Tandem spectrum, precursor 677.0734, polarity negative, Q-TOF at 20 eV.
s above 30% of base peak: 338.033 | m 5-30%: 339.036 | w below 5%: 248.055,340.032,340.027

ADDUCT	[2M-H]-
NEUTRAL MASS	339.0399
FORMULA	C15H14FNO3S2
